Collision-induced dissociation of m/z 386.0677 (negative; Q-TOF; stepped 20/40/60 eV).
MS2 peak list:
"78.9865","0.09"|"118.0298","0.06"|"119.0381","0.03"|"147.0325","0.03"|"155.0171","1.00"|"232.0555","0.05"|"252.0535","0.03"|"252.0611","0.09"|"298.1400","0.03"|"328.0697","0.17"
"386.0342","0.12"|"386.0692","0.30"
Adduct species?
[M-H]-
Which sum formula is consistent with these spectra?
C17H16F3NO4S
Candidate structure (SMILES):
CS(=O)(=O)c1ccccc1C(=O)NCc1ccc(OCC(F)(F)F)cc1
